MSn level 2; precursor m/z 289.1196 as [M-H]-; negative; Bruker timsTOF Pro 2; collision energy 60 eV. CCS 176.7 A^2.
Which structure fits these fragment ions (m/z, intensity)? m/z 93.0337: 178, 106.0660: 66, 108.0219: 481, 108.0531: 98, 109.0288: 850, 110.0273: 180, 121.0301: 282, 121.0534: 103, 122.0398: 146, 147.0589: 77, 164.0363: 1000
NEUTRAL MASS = 290.1267
PRECURSOR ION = C15H17N2O4-
FRAGMENTS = 164.0363 C8H6NO3-, 147.0589 C8H7N2O-, 122.0398 C7H6O2-, 121.0534 C7H7NO-, 121.0301 C7H5O2-, 109.0288 C6H5O2-, 108.0219 C6H4O2-, 93.0337 C6H5O-
FORMULA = C15H18N2O4
RDBE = 8
GROUPS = amide, phenol, benzene ring
SMILES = Cc1noc(C)c1C(C)CNC(=O)c1cc(O)cc(O)c1
